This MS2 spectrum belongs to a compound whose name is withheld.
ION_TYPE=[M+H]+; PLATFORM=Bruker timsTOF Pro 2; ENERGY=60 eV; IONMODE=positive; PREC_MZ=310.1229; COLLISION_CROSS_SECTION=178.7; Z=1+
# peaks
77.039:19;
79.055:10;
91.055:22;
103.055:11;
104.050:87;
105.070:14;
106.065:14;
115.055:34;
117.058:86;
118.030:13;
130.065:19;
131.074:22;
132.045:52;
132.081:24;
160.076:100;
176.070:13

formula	C14H19N3O3S
smiles	NC1CCN(S(=O)(=O)c2ccc(N3CCCC3=O)cc2)C1
name	1-(4-{[(3S)-3-aminopyrrolidin-1-yl]sulfonyl}phenyl)pyrrolidin-2-one
